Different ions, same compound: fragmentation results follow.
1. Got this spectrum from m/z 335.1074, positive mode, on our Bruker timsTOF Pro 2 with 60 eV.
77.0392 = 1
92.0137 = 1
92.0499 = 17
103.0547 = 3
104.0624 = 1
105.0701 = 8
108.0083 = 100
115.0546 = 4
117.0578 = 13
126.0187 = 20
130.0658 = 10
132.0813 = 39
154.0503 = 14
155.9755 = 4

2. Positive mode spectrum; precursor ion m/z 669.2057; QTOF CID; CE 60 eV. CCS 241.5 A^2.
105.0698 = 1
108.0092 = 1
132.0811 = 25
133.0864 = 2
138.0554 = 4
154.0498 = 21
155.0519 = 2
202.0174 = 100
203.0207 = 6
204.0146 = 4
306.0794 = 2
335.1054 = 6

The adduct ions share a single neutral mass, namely 334.1001 from 335.1074 as [M+H]+; 334.0992 from 669.2057 as [2M+H]+.
formula: C16H18N2O4S
fragments: from the [M+H]+ precursor, 132.0813 C9H10N+, 130.0658 C9H8N+, 117.0578 C8H7N+, 108.0083 C5H2NO2+, 92.0499 C6H6N+
smiles: CCn1cc(S(=O)(=O)N2CCc3ccccc3C2)cc1C(=O)O
